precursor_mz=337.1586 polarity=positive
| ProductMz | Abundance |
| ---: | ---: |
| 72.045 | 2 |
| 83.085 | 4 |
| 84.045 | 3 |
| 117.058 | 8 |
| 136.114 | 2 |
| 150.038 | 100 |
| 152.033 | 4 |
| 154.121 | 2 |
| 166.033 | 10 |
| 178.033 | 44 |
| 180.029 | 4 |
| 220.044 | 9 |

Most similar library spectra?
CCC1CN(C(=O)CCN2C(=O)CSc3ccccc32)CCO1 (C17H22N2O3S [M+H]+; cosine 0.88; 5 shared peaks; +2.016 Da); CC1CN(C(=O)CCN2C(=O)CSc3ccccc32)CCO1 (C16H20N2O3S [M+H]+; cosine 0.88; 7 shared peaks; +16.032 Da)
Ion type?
[M+H]+
Q: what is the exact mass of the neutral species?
336.1508
Anyone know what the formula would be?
C17H24N2O3S
Please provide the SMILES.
CC(C)C(C)(O)CNC(=O)CCN1C(=O)CSc2ccccc21
MS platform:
Bruker timsTOF Pro 2
Energy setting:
40 eV
CCS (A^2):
180.8
